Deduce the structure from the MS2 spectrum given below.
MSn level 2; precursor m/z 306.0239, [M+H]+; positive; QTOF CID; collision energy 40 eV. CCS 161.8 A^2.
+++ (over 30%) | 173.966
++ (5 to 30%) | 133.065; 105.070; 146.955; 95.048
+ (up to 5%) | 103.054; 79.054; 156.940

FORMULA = C13H12BrN3O
SMILES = Brc1cncnc1NC1CCOc2ccccc21
